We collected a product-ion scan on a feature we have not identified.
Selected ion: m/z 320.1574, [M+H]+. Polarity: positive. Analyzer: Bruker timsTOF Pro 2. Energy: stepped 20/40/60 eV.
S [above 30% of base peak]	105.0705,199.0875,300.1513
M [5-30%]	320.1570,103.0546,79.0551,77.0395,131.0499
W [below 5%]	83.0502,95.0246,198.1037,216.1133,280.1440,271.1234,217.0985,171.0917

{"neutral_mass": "319.1496", "fragments": "300.1513 C17H19FN3O+, 199.0875 C12H11N2O+, 103.0546 C8H7+, 83.0502 C5H7O+", "neutral_losses": "FH (hydrogen fluoride) to 300.1513", "formula": "C17H19F2N3O", "smiles": "O=C(NCC1(C(F)F)CC1)c1ccn(CCc2ccccc2)n1"}
